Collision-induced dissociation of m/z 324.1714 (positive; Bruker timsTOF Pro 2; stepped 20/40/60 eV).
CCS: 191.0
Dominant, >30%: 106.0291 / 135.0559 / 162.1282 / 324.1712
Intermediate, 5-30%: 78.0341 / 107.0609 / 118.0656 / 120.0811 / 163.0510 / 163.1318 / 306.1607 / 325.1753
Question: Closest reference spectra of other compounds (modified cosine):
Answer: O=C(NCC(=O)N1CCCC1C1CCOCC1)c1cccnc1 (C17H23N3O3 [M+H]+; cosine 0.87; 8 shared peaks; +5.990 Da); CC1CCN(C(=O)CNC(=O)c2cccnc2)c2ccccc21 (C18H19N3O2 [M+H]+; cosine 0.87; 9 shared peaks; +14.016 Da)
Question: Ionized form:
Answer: [M+H]+
Question: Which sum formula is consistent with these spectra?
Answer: C19H21N3O2
Question: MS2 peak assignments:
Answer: 163.0510 C8H7N2O2+; 162.1282 C11H16N+; 135.0559 C7H7N2O+; 120.0811 C8H10N+; 118.0656 C8H8N+; 107.0609 C6H7N2+; 106.0291 C6H4NO+; 78.0341 C5H4N+
Question: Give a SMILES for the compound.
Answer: CC1CCCN(C(=O)CNC(=O)c2cccnc2)c2ccccc21
